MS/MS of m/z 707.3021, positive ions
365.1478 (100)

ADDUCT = [2M+Na]+
NEUTRAL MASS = 342.1580
FORMULA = C19H22N2O4
INSTRUMENT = Bruker timsTOF Pro 2
COLLISION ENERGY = 40 eV
CCS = 255.8
